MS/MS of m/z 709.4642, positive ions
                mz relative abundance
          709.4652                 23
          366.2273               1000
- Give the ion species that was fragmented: [2M+Na]+
- Elemental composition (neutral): C19H29N5O
- Instrument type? Bruker timsTOF Pro 2
- Energy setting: stepped 20/40/60 eV
- Collision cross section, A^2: 272.8
